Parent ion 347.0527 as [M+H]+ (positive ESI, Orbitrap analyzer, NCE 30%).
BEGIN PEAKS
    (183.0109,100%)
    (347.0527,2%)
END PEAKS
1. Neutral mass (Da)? 346.0446
2. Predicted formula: C16H14N2O3S2
3. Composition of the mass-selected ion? C16H15N2O3S2+
4. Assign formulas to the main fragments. 183.0109 C8H7O3S+
5. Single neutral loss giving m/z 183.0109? C8H8N2S
6. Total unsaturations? 11
7. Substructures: amide, sulfone, benzene ring, thiazole
8. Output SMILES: S(C)(=O)(=O)c1ccccc1C(=O)Nc1ccc2sc(C)nc2c1
